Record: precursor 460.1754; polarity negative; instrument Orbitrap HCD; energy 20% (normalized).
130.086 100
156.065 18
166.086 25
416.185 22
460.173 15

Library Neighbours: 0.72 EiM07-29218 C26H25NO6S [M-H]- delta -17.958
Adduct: [M-H]-
Formula: C27H27NO6
Fragments: 416.185 C26H26NO4-, 156.065 C7H10NO3-, 130.086 C6H12NO2-
Class: Organoheterocyclic compounds / Benzofurans
Groups: carboxylic acid, amide, benzene ring, furan
Smiles: Cc1oc2cc3oc(=O)c(CC(=O)NC(CC(C)C)C(=O)O)c(C)c3cc2c1-c1ccccc1
Name: EiM07-29288
